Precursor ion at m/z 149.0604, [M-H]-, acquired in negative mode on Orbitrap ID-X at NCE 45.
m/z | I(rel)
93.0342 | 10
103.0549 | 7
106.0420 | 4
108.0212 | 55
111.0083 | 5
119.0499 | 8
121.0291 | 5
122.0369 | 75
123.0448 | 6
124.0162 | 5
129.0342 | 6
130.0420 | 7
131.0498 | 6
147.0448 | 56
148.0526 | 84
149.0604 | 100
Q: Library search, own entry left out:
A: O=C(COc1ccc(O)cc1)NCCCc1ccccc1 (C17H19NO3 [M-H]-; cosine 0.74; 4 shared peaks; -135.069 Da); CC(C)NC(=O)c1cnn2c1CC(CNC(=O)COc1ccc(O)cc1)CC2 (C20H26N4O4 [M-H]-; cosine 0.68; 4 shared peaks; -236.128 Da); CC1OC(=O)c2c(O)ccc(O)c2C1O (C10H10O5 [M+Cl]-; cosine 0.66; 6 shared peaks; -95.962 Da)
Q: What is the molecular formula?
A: C9H10O2
Q: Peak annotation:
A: 131.0498 C9H7O-; 123.0448 C7H7O2-; 122.0369 C7H6O2-; 121.0291 C7H5O2-; 108.0212 C6H4O2-; 106.0420 C7H6O-; 103.0549 C8H7-; 93.0342 C6H5O-
Q: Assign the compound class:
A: Benzenediols
Q: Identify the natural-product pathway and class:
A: Shikimates and Phenylpropanoids > Phenylpropanoids (C6-C3)
Q: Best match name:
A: 4-Allylpyrocatechol
Q: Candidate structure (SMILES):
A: C=CCc1ccc(O)c(O)c1
Q: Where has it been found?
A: Piper betle, Dracaena draco, Dracaena cambodiana and 1 more
